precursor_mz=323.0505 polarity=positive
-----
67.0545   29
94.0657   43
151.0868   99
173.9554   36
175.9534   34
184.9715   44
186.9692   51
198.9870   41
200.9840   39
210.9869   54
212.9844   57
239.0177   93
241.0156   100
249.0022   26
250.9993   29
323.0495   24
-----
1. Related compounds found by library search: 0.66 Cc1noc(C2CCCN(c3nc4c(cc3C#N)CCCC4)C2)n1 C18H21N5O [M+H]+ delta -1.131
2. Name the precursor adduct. [M+H]+
3. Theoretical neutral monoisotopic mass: 322.0429
4. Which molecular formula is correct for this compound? C13H15BrN4O
5. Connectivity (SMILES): Cc1noc(C2CCCN(c3cc(Br)ccn3)C2)n1
6. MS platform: Bruker timsTOF Pro 2
7. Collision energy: 40 eV
8. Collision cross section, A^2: 160.9
